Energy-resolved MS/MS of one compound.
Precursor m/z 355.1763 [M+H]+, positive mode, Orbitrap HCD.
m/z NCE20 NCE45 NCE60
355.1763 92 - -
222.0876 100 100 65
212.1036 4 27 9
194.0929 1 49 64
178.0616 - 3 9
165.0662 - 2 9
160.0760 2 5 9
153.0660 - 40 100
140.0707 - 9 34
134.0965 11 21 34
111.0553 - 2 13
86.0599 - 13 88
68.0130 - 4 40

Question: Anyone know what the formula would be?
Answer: C19H22N4O3
Question: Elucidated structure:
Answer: CC1Cc2ccccc2N1C(=O)Cc1nc(=O)cc(N2CCOCC2)[nH]1
